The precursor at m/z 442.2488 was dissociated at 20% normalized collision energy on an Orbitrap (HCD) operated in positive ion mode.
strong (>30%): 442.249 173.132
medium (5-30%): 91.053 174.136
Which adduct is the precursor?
[M+H-H2O]+
Formula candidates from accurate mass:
C20H34F5N3O3 (+0.1 ppm), C28H33N3O3 (-0.2 ppm), C23H42ClN3S2 (+2.7 ppm), C13H31F6N9O2 (+3.5 ppm), C19H41NO9S (+4.1 ppm); 55 CHNOPSFCl formulas within 5 ppm
Formula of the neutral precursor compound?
C28H33N3O3
Structure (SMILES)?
COCc1ccc(-c2ccc(N(CC(N)C(C)OC)C(=O)C3CC3c3ccccn3)cc2)cc1
